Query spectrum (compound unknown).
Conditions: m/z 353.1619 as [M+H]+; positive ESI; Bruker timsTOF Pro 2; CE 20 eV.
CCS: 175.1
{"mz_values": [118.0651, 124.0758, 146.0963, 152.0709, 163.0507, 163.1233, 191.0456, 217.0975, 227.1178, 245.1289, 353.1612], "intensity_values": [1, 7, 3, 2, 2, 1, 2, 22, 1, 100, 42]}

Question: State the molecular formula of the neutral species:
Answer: C19H20N4O3
Question: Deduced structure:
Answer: c1cccc(NC2CCN(C(=O)CCc3nc(-c4ccco4)no3)C2)c1
